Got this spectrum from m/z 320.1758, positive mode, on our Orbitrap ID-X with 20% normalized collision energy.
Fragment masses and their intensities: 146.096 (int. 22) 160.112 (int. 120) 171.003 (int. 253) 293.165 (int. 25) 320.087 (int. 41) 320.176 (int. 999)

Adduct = [M+H]+
Neutral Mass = 319.1685
Formula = C20H21N3O
